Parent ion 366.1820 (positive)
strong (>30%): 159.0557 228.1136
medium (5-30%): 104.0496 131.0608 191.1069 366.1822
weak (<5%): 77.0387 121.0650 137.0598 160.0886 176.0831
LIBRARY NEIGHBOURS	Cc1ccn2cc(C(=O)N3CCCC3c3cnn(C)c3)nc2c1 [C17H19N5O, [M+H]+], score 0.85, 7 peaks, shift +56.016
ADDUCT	[M+H]+
NEUTRAL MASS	365.1739
FORMULA	C21H23N3O3
FRAGMENTS	228.1136 C13H14N3O+; 191.1069 C12H15O2+; 159.0557 C9H7N2O+; 131.0608 C8H7N2+; 77.0387 C6H5+
SMILES	COc1ccc(C2CCCN2C(=O)c2cn3ccc(C)cc3n2)c(OC)c1
INSTRUMENT	Bruker timsTOF Pro 2
COLLISION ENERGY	20/40/60 eV combined
CCS	189.5
